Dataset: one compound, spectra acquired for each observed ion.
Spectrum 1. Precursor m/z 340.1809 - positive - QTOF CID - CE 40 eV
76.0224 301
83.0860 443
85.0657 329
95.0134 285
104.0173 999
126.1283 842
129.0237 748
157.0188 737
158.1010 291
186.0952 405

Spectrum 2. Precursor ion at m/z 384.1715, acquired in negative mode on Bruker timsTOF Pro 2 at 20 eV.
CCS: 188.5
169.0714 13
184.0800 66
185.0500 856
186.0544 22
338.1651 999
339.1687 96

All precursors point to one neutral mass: 339.1736 from 340.1809 as [M+H]+, 339.1733 from 384.1715 as [M+HCOO]-.
- What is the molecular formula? C15H25N5O2S
- Peak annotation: from the [M+HCOO]- precursor, 338.1651 C15H24N5O2S-; 185.0500 C6H9N4OS-; 184.0800 C9H14NOS-
- Any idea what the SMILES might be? CC(Sc1nnnn1C1CCOCC1)C(=O)NC1CCCCC1
